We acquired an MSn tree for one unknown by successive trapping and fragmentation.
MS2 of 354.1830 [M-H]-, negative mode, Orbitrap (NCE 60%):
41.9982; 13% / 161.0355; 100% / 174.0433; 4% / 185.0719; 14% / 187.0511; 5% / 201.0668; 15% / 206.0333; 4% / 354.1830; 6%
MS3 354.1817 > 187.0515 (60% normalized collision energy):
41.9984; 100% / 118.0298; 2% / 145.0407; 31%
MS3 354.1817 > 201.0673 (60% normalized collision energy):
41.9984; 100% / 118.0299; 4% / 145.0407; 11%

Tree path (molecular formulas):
C20H24N3O3- -(C10H17NO)-> C10H7N2O2-
C20H24N3O3- -(C9H15NO)-> C11H9N2O2-
From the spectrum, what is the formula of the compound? C20H25N3O3. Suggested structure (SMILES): O=C(CCCn1c(=O)[nH]c2ccccc2c1=O)NCCC1=CCCCC1.
